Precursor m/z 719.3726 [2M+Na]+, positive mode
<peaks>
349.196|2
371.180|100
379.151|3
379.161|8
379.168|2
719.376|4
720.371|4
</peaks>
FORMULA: C16H24N6O3
INSTRUMENT: Bruker timsTOF Pro 2
COLLISION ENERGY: 20 eV
CCS: 263.0
